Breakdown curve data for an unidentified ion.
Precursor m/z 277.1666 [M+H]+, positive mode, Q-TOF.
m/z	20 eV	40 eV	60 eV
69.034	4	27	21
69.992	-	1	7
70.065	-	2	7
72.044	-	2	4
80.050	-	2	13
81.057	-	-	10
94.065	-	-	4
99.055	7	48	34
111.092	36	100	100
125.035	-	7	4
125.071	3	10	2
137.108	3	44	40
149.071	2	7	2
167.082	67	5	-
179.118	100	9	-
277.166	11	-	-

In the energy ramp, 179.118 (C10H15N2O+) starts as the base peak and 111.092 (C6H11N2+) ends as it.
- What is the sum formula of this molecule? C14H20N4O2
- In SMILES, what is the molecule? Cc1cc(NC(=O)CC(C)n2nc(C)c(C)c2C)no1
- Best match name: N-(5-methyl-1,2-oxazol-3-yl)-3-(3,4,5-trimethyl-1H-pyrazol-1-yl)butanamide
